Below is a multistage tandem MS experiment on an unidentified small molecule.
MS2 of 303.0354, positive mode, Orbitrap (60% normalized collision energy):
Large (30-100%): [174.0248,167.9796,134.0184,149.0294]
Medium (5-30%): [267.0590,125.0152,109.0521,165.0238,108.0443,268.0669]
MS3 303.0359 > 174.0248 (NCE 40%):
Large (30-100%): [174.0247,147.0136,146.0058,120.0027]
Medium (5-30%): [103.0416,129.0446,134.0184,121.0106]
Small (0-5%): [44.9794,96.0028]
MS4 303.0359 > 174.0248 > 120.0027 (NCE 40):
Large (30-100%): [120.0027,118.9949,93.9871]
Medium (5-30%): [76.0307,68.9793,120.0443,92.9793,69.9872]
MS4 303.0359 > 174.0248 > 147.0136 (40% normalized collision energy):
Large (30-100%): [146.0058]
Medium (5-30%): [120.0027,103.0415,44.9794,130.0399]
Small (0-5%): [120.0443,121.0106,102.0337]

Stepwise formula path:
C15H12ClN2OS+ -(C6H6ClO)-> C9H6N2S+ -(C2H2N2)-> C7H4S+
C15H12ClN2OS+ -(C6H6ClO)-> C9H6N2S+ -(CHN)-> C8H5NS+
Q: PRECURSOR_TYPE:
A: [M+H]+
Q: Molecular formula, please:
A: C15H11ClN2OS
Q: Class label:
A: Benzene and substituted derivatives / Aniline and substituted anilines
Q: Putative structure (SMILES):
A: Oc1ccc(Nc2nc(-c3ccc(Cl)cc3)cs2)cc1
Q: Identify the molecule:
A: SKI II
